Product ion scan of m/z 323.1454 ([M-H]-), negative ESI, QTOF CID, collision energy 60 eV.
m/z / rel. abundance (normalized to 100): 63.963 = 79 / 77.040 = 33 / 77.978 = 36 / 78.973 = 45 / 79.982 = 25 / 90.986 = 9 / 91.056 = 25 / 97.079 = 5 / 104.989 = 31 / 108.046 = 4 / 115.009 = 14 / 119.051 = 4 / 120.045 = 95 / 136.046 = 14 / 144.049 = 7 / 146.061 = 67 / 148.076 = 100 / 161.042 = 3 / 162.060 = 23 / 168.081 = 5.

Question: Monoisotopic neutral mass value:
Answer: 324.1508
Question: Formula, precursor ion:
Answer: C16H23N2O3S-
Question: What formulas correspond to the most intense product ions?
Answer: 148.076 C9H10NO-, 120.045 C7H6NO-, 63.963 O2S-
Question: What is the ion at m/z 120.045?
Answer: C7H6NO-
Question: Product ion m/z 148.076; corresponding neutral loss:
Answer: C7H13NO2S
Question: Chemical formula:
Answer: C16H24N2O3S
Question: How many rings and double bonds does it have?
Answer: 6
Question: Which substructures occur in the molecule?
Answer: amide; sulfonamide; benzene ring; piperidine
Question: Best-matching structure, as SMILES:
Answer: CCCCS(=O)(=O)NC1CCN(C(=O)c2ccccc2)CC1
